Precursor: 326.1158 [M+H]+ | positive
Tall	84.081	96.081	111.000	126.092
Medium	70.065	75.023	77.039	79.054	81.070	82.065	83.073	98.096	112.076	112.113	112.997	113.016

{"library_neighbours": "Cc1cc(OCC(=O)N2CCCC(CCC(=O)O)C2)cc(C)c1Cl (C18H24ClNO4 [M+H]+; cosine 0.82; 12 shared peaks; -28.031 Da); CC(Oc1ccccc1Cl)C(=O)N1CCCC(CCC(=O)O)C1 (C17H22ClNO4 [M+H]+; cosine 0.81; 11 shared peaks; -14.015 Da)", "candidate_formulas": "C15H20FN3S2 (+0.8 ppm), C16H20ClNO4 (+1.3 ppm), C22H15NO2 (-5.4 ppm), C14H19ClF3NO2 (+8.9 ppm), C13H19F3NO3P (+9.4 ppm); 56 CHNOPSFCl formulas within 10 ppm", "formula": "C16H20ClNO4", "fragments": "126.092 C7H12NO+; 111.000 C6H4Cl+; 98.096 C6H12N+; 96.081 C6H10N+; 84.081 C5H10N+; 82.065 C5H8N+; 77.039 C6H5+; 70.065 C4H8N+", "diagnostic_ions": "84.081 = tetrahydropyridinium (piperidine type); 77.039 = phenyl", "groups": "carboxylic acid, amide, benzene ring, piperidine, aryl chloride", "smiles": "O=C(O)CCC1CCCN(C(=O)COc2ccccc2Cl)C1", "instrument": "Bruker timsTOF Pro 2", "collision_energy": "60 eV", "ccs": "172.1"}
